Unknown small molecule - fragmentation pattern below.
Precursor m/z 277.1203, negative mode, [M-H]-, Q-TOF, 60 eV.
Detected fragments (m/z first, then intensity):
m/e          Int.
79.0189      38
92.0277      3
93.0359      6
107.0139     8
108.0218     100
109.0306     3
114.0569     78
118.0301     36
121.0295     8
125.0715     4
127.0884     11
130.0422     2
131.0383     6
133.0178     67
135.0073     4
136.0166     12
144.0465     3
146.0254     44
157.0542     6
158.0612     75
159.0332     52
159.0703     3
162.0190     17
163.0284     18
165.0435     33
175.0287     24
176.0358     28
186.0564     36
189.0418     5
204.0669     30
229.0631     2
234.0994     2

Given [M-H]-, one obtains M = 277.1203 + 1.0073 = 278.1276 Da.
Within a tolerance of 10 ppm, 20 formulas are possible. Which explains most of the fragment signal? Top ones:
C14H18N2O4 +3.3 ppm, 99%
C9H19ClN6O2 +6.4 ppm, 76%
C8H19N6O3P +7.0 ppm, 87%
We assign C14H18N2O4, which fits the MS/MS peaks best (+3.3 ppm; RDBE = 7).
So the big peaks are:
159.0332 C9H5NO2-, loss of C5H12NO2
158.0612 C10H8NO-, loss of C4H9NO3
146.0254 C8H4NO2-, loss of C6H13NO2
133.0178 C7H3NO2-, loss of C7H14NO2
108.0218 C6H4O2-, loss of C8H13N2O2
Substructure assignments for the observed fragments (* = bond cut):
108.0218 *Oc1ccc(O)c(*)c1
The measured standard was 1-(2-hydroxy-5-methoxybenzoyl)-N-methylpyrrolidine-2-carboxamide (C14H18N2O4), SMILES CNC(=O)C1CCCN1C(=O)c1cc(OC)ccc1O.
